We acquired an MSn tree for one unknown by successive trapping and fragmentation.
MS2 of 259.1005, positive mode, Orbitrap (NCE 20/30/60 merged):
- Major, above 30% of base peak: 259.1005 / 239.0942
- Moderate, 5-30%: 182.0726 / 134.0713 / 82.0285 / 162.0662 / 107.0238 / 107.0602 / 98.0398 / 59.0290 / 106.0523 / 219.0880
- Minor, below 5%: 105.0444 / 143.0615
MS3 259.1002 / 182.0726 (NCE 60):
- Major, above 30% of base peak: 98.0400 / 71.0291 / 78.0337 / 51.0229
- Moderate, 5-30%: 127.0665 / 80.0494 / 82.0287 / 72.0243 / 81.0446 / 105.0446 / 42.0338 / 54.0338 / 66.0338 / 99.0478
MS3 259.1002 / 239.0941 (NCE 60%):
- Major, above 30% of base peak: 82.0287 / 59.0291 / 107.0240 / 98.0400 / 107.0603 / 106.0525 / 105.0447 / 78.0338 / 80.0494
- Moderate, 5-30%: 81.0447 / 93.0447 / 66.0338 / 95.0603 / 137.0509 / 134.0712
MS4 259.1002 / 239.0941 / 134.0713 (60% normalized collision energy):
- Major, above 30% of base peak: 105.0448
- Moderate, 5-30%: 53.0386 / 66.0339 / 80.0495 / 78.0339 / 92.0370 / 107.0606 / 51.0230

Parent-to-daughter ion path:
C10H13F2N4O2+, minus C2H4FNO gives C8H9FN3O+
C10H13F2N4O2+, minus FH gives C10H12FN4O2+, minus C3H4FNO2 gives C7H8N3+
What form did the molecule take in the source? [M+H]+. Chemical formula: C10H12F2N4O2. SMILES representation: Cn1c(NCC(C)(F)F)c(C#N)c(=O)n(C)c1=O.
